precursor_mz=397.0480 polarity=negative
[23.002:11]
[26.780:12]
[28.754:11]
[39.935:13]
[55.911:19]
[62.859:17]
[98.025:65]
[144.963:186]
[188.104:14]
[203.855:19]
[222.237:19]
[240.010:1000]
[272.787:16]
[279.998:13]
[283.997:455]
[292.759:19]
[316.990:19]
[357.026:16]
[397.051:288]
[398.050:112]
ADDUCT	[M-H]-
CANDIDATE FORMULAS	C16H16Cl2N4O4 (+1.0 ppm), C12H14ClF3N6O2S (+3.3 ppm), C17H16F2N2O3S2 (-4.4 ppm), C14H15Cl2F3N4O2 (+7.2 ppm), C11H12F2N4O10 (+7.9 ppm); 245 CHNOPSFCl formulas within 10 ppm
FORMULA	C16H16Cl2N4O4
FRAGMENTS	240.010 C10H8Cl2N3-, 144.963 C6H3Cl2-, 98.025 C4H4NO2-
RDBE	10
SMILES	CCc1nc(C(=O)N2CCOCC2C(=O)O)nn1-c1c(Cl)cccc1Cl
NAME	4-[1-(2,6-dichlorophenyl)-5-ethyl-1H-1,2,4-triazole-3-carbonyl]morpholine-3-carboxylic acid
INSTRUMENT	Bruker timsTOF Pro 2
COLLISION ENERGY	stepped 20/40/60 eV
CCS	198.4
